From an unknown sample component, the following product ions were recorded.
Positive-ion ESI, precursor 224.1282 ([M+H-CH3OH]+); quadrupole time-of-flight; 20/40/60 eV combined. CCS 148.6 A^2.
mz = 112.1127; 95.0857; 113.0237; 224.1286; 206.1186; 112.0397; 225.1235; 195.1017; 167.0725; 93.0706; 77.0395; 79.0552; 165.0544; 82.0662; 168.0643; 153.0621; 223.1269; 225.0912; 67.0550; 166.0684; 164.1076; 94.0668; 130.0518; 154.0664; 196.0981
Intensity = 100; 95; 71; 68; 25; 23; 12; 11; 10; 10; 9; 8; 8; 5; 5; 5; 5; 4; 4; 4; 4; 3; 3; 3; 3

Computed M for [M+H-CH3OH]+: 224.1282 + 31.0189 = 255.1471
A 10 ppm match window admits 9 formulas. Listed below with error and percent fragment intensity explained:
C13H21NO4 +0.3 ppm, 91%
C11H23F2NOS +1.2 ppm, 72%
C11H18FN5O -9.4 ppm, 60%
C11H20F3NO2 +9.9 ppm, 60%
Assigning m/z 206.1186 as C12H16NO2+ works for C13H21NO4; the same peak has no subformula in C11H23F2NOS.
The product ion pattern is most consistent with C13H21NO4 (mass error +0.3 ppm, RDBE 4).
Explaining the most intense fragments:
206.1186 C12H16NO2+, loss of water (H2O)
195.1017 C11H15O3+, loss of CH3N
167.0725 C9H11O3+, loss of C3H7N
113.0237 C5H5O3+, loss of C7H13N
112.1127 C7H14N+, loss of C5H4O3
112.0397 C5H6NO2+, loss of C7H12O
95.0857 C7H11+, loss of C5H7NO3
Candidate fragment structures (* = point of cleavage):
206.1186 *C(=O)C1CC1C(=O)NC1CC(*)(C)C1(C)C
113.0237 *C(=O)C1CC1C(=O)O
112.1127 *NC1CC(*)(C)C1(C)C
112.0397 *NC(=O)C1CC1C(*)=O
The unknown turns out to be 2-[(3-methoxy-2,2,3-trimethylcyclobutyl)carbamoyl]cyclopropane-1-carboxylic acid; its formula is C13H21NO4 and its SMILES is OC(=O)C1CC1C(=O)NC1CC(C)(OC)C1(C)C.
